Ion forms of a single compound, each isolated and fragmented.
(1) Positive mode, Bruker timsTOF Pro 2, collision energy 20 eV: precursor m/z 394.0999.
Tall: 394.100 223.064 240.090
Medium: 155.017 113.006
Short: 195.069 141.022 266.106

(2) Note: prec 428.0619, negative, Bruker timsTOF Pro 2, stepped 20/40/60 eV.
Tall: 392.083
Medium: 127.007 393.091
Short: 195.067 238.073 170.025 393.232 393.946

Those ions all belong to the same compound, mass 393.0926 from 394.0999 as [M+H]+; 393.0925 from 428.0619 as [M+Cl]-.
1. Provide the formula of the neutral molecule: C18H20ClN3O3S
2. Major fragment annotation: from the [M+Cl]- precursor, 393.091 C18H20ClN3O3S-; 392.083 C18H19ClN3O3S-; 238.073 C11H13ClN3O-; 127.007 C5H4ClN2-
3. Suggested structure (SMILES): O=C(O)CC(NC(=O)C1CCN(c2ccc(Cl)cn2)CC1)c1cccs1
